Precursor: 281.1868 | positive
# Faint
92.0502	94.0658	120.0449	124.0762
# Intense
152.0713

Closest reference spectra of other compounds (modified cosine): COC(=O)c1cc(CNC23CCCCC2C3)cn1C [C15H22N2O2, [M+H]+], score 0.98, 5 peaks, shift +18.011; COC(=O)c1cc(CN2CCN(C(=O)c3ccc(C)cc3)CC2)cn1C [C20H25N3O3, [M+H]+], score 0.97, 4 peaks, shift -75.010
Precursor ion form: [M+H]+
Formula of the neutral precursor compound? C15H24N2O3
Label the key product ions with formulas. 152.0713 C8H10NO2+; 120.0449 C7H6NO+
To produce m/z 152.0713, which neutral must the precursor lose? C7H15NO
Putative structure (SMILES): CCC1(CO)CCCN1Cc1cc(C(=O)OC)n(C)c1
Instrument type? Bruker timsTOF Pro 2
Collision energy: 40 eV
Collision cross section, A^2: 170.2
